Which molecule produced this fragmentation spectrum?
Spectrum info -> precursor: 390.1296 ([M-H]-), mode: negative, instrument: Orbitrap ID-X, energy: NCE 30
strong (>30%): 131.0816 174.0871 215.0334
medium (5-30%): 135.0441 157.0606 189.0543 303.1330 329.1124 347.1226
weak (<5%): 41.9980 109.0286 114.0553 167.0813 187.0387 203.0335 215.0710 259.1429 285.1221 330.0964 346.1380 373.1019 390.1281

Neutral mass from [M-H]-: 390.1296 + 1.0073 = 391.1369 Da.
There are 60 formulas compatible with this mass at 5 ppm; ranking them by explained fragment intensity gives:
C16H23F2N3O4S -2.2 ppm, 100%
C18H21N3O7 -2.7 ppm, 100%
C10H24F2N7O3PS +0.4 ppm, 95%
Tie-break: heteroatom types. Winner C18H21N3O7 (-2.7 ppm, RDBE 10); runner-up C16H23F2N3O4S needs more element kinds.
Product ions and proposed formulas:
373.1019 C18H17N2O7-, loss of ammonia (H3N)
347.1226 C17H19N2O6-, loss of isocyanic acid (CHNO)
329.1124 C17H17N2O5-, loss of CH3NO2
303.1330 C16H19N2O4-, loss of C2HNO3
174.0871 C6H12N3O3-, loss of C12H8O4
157.0606 C6H9N2O3-, loss of C12H11NO4
135.0441 C8H7O2-, loss of C10H13N3O5
131.0816 C5H11N2O2-, loss of C13H9NO5
The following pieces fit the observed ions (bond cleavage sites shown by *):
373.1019 *C(=O)NCCCC(NC(=O)Cc1c(C)c2ccc(O)cc2oc1=O)C(=O)O
347.1226 *NCCCC(NC(=O)Cc1c(C)c2ccc(O)cc2oc1=O)C(=O)O
303.1330 *NCCCC(*)NC(=O)Cc1c(C)c2ccc(O)cc2oc1=O
174.0871 *NC(CCCNC(N)=O)C(=O)O
What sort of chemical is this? Amino acids, peptides, and analogues
Annotated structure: EiM07-20341 (C18H21N3O7), Cc1c(CC(=O)NC(CCCNC(N)=O)C(=O)O)c(=O)oc2cc(O)ccc12
Caveat: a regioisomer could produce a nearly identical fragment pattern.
